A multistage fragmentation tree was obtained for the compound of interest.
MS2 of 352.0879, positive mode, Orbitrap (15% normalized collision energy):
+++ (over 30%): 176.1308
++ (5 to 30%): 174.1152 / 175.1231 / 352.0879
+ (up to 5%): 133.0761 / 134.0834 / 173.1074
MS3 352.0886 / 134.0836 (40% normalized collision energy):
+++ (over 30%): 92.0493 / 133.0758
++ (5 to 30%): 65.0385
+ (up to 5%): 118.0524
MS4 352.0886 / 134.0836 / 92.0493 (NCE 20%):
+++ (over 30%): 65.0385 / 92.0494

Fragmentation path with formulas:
C16H19ClN3O2S+, minus C8H9ClNO2S gives C8H10N2+, minus C2H4N gives C6H6N+
1. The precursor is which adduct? [M+H]+
2. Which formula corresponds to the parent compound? C16H18ClN3O2S
3. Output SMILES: CC1CN(C)c2ccccc2N(S(=O)(=O)c2cncc(Cl)c2)C1
